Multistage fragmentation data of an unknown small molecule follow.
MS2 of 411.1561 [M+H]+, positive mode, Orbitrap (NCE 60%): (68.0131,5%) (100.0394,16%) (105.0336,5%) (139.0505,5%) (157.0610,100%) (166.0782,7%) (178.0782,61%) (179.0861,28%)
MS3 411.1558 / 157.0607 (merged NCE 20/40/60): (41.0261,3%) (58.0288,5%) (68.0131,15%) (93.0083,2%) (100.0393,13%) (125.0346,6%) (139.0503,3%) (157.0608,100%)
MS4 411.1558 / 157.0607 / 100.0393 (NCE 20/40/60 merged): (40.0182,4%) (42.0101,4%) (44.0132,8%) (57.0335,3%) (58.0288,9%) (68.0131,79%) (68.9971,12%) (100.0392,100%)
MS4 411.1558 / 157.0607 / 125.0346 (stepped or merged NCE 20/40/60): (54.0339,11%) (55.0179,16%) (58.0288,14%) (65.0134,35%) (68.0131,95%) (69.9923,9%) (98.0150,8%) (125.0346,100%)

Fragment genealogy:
C22H23N2O6+, minus C16H14O3 gives C6H9N2O3+, minus C2H3NO gives C4H6NO2+
C22H23N2O6+, minus C16H14O3 gives C6H9N2O3+, minus CH4O gives C5H5N2O2+
Formula: C22H22N2O6
Class: Benzene and substituted derivatives / Diphenylmethanes
Smiles: COc1cc(OC)nc(OC(C(=O)O)C(OC)(c2ccccc2)c2ccccc2)n1
Name: Darusentan
